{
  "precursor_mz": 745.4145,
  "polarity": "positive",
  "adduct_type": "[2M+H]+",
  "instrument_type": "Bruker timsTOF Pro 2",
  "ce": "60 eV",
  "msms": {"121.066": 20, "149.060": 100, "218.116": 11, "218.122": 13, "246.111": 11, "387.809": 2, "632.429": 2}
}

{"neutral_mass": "372.2049", "formula": "C21H28N2O4", "fragments": "218.116 C13H16NO2+, 149.060 C9H9O2+, 121.066 C8H9O+", "smiles": "CCOc1ccccc1C(=O)N1CCCC1C(=O)N1CCOC2(CCC2)C1"}
